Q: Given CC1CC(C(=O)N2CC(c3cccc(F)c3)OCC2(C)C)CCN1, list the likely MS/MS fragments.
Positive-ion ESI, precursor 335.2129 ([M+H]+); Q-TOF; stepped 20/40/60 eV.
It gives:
LOW ABUNDANCE (≤ 5 %)	83.0868; 93.0586
LESS ABUNDANT (5–30 %)	98.0977; 108.0819; 138.0724; 210.1299
ABUNDANT (> 30 %)	126.0923; 335.2139
CCS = 178.8
